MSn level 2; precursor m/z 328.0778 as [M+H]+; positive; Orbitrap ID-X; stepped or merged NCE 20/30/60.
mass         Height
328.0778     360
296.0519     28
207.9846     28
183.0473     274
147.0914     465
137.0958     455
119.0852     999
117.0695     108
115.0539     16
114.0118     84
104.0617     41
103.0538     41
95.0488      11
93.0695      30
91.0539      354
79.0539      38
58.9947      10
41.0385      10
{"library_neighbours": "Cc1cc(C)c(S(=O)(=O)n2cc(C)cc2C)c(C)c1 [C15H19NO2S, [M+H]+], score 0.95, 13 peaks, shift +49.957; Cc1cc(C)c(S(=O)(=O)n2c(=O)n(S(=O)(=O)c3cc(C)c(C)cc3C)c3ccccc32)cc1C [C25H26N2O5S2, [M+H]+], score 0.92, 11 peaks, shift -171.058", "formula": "C13H17N3O3S2", "fragments": "183.0473 C9H11O2S+, 119.0852 C9H11+, 117.0695 C9H9+, 114.0118 C3H4N3S+, 104.0617 C8H8+, 103.0538 C8H7+", "smiles": "COCc1nnc(NS(=O)(=O)c2c(C)cc(C)cc2C)s1"}
